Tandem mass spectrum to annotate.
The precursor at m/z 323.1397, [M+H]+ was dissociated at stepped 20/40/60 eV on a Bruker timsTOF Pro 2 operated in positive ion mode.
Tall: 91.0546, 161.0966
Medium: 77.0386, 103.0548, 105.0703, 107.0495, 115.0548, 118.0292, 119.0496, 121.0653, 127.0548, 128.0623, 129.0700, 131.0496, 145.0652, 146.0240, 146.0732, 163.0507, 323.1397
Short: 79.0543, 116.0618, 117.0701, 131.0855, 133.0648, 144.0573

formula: C19H18N2O3
smiles: COc1cccc(C2CC(NC(=O)c3nccc4occc34)C2)c1
name: N-[(1r,3r)-3-(3-methoxyphenyl)cyclobutyl]furo[3,2-c]pyridine-4-carboxamide
